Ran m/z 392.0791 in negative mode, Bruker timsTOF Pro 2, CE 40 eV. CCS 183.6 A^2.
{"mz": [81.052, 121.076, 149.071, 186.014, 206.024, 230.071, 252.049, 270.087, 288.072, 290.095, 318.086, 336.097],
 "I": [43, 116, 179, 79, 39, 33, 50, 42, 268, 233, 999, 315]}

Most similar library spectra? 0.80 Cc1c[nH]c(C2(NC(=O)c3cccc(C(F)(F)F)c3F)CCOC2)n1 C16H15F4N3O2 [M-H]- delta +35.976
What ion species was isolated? [M+Cl]-
Chemical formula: C16H15F4N3O2
Key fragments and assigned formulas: 336.097 C16H13F3N3O2-; 318.086 C16H11F3N3O-; 206.024 C8H4F4NO-; 149.071 C8H9N2O-; 121.076 C7H9N2-
Elucidated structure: Cc1c[nH]c(C2(NC(=O)c3cc(C(F)(F)F)ccc3F)CCOC2)n1
